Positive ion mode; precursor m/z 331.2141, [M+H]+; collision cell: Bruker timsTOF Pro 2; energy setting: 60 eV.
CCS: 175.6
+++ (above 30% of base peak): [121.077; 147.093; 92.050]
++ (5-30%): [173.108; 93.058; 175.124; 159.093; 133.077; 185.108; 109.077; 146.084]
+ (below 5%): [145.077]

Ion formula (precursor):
C18H27N4O2+
Fragment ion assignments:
173.108 C11H13N2+; 147.093 C9H11N2+; 121.077 C7H9N2+; 93.058 C6H7N+; 92.050 C6H6N+
Which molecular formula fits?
C18H26N4O2
Inferred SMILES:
Cc1ccc(N2CCC(C(=O)NCCNC(=O)C3CC3)CC2)nc1
Identify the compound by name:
N-[2-(cyclopropylformamido)ethyl]-1-(5-methylpyridin-2-yl)piperidine-4-carboxamide
